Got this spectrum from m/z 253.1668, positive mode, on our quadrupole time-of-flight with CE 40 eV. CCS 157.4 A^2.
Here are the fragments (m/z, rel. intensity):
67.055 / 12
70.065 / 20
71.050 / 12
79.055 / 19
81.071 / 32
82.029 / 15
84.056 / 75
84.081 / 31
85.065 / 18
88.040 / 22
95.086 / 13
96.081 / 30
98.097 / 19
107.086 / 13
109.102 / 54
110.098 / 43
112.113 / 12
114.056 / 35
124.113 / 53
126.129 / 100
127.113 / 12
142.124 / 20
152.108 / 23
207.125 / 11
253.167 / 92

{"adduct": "[M+H]+", "formula": "C12H20N4O2", "smiles": "CCC1(CO)CCCN(C(=O)c2cnnn2C)C1"}
